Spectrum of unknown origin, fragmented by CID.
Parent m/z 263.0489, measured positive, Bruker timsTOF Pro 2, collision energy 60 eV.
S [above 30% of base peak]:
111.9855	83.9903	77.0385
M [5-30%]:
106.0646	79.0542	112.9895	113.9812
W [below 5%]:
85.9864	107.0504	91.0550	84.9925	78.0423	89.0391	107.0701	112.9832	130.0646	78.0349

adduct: [M+H]+
formula: C12H10N2O3S
groups: carboxylic acid; amide; benzene ring; thiazole
smiles: Cc1ccc(C(=O)O)cc1NC(=O)c1cscn1
